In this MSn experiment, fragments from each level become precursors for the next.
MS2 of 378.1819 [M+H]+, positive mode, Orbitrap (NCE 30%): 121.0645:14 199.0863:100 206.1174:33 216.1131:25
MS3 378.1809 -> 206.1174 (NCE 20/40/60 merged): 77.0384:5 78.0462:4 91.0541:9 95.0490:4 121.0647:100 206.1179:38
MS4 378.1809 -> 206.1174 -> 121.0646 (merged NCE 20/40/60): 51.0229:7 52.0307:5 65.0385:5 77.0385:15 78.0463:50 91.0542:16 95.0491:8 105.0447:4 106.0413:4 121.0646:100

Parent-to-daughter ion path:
C22H24N3O3+ -(C10H8N2O)-> C12H16NO2+ -(C4H7NO)-> C8H9O+
{"formula": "C22H23N3O3", "smiles": "COc1ccc(CCC(=O)NCCn2nc(-c3ccccc3)ccc2=O)cc1"}
